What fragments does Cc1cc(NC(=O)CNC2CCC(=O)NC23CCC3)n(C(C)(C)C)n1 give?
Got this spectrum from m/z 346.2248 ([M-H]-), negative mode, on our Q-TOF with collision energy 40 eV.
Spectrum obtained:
m/z (Th) = 96.0572; 122.0354; 152.1197; 153.0784; 165.0671; 165.1024; 193.0977; 290.1616; 318.1961; 346.2235
Abund = 100; 11; 31; 9; 26; 2; 9; 86; 10; 37
Ion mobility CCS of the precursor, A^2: 200.2
